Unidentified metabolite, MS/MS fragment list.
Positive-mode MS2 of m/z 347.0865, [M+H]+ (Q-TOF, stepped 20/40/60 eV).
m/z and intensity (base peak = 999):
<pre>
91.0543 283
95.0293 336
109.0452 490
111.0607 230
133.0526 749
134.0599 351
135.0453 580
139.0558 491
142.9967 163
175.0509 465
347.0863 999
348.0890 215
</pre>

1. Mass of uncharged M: 346.0787
2. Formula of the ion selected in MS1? C17H16FN2O3S+
3. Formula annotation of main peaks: 139.0558 C8H8FO+; 109.0452 C7H6F+; 95.0293 C6H4F+
4. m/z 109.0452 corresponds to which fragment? C7H6F+
5. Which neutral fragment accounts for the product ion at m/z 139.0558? C9H8N2O2S
6. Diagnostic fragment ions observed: 109.0452 = fluorobenzyl
7. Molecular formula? C17H15FN2O3S
8. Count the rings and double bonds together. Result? 11
9. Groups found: methoxy; thioether; benzene ring; aryl fluoride
10. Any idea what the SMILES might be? COc1ccc(-c2nnc(SCCOc3ccc(F)cc3)o2)cc1
